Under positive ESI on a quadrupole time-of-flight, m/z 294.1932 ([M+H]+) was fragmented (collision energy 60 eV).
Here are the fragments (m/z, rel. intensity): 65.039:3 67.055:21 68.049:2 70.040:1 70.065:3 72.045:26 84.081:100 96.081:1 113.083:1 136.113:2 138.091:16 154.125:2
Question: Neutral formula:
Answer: C14H23N5O2
Question: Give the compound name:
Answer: N-[(1R,2S)-2-(3-hydroxypyrrolidin-1-yl)cyclopentyl]-3-(1H-1,2,4-triazol-1-yl)propanamide
Question: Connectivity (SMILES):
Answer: O=C(CCn1cncn1)NC1CCCC1N1CCC(O)C1
